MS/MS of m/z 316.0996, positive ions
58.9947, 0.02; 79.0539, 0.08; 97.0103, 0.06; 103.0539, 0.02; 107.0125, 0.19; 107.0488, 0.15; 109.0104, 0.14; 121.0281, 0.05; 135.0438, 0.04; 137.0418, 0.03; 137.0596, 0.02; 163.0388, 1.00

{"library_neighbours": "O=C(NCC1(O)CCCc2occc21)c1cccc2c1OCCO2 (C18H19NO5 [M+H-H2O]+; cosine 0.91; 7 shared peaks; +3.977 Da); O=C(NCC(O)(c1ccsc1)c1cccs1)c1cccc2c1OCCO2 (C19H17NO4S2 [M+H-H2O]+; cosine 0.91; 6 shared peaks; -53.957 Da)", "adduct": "[M+H]+", "neutral_mass": "315.0929", "candidate_formulas": "C17H17NO3S (-1.9 ppm), C11H20Cl2FN3O2 (+2.1 ppm), C8H19FN5O3PS (-2.2 ppm), C10H14FN7O2S (+3.0 ppm), C9H16ClF2N5O3 (+4.3 ppm); 25 CHNOPSFCl formulas within 5 ppm", "formula": "C17H17NO3S", "smiles": "O=C(NCC1(c2ccsc2)CC1)c1cccc2c1OCCO2", "instrument": "Orbitrap ID-X", "collision_energy": "60% (normalized)"}
